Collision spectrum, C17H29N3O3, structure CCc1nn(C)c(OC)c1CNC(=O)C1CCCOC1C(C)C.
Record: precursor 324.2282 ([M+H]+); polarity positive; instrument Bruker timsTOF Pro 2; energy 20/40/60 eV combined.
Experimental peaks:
153.1031 100, 324.2285 26, 141.1030 18, 138.0795 14, 123.0562 10
137.0717 6
